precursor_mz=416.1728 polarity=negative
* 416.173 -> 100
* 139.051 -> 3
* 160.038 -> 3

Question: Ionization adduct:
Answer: [M-H]-
Question: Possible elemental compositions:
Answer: C23H23N5O3 (0.0 ppm), C14H25FN9O3P (-0.3 ppm), C18H26F3N5OS (-2.3 ppm), C20H29F2NO4S (+3.7 ppm), C17H34Cl2FN3OS (+4.1 ppm); 58 CHNOPSFCl formulas within 5 ppm
Question: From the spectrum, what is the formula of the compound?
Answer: C23H23N5O3
Question: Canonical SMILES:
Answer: CCOc1ccc2ccccc2c1C(=O)Nc1cc(C)nn1-c1nc(=O)cc(CC)[nH]1
Question: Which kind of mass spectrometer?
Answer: Orbitrap ID-X
Question: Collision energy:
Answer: NCE 20%
